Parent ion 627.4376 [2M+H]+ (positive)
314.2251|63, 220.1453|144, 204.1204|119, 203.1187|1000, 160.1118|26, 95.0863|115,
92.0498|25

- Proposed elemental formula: C19H27N3O
- Predicted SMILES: C1CC12CCCC2NC(=O)N1CCC(Cc2cccnc2)CC1
- Instrument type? Bruker timsTOF Pro 2
- CE: 60 eV
- CCS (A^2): 254.4
